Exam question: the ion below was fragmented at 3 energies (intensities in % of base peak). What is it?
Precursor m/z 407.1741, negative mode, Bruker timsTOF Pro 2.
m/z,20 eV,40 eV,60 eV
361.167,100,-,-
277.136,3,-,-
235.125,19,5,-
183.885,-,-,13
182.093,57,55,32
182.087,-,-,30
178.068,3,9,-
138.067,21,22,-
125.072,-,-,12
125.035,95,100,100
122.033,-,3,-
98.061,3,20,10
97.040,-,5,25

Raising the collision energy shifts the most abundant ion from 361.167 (C18H22FN4O3-) to 125.035 (C5H5N2O2-).
Precursor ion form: [M+HCOO]-. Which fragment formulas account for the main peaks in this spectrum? 361.167 C18H22FN4O3-, 235.125 C13H16FN2O-, 182.093 C8H12N3O2-, 182.087 C9H11FN2O-, 138.067 C6H8N3O-, 125.072 C6H9N2O-, 125.035 C5H5N2O2-, 98.061 C5H8NO-. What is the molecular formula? C18H23FN4O3. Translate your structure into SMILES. Cc1noc(C2CN(C(=O)NC(C)c3ccc(F)c(C)c3)CC(C)O2)n1.
